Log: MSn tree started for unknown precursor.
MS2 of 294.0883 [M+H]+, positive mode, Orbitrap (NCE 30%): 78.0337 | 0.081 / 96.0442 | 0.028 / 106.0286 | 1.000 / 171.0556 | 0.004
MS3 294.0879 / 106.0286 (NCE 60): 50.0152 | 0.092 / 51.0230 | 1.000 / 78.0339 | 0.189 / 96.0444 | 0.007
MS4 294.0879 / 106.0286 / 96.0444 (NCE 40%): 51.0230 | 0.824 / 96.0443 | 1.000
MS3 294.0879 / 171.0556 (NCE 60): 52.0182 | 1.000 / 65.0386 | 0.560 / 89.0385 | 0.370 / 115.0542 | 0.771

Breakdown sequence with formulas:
C16H12N3O3+, minus C10H8N2O2 gives C6H4NO+
C16H12N3O3+, minus C6H5NO2 gives C10H7N2O+
1. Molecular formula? C16H11N3O3
2. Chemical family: Organoheterocyclic compounds > Benzopyrans > 1-benzopyrans
3. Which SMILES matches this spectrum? N(N=Cc1coc2ccccc2c1=O)C(=O)c1cccnc1
4. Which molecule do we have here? STAT5 Inhibitor
